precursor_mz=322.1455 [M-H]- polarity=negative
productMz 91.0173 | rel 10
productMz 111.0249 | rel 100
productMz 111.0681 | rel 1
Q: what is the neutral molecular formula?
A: C17H22FNO4
Q: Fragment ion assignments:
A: 111.0249 C6H4FO-; 91.0173 C6H3O-
Q: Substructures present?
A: carboxylic acid; amide; benzene ring; piperidine; aryl fluoride
Q: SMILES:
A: O=C(O)CCC1CCCN(C(=O)CCOc2ccc(F)cc2)C1
Q: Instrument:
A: Bruker timsTOF Pro 2
Q: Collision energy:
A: 60 eV
Q: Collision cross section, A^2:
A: 262.6
